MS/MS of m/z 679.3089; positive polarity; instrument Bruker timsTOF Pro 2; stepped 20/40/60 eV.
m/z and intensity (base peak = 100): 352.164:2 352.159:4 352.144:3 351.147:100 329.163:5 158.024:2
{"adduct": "[2M+Na]+", "formula": "C19H21FN2O2", "fragments": "351.147 C19H21FN2NaO2+"}
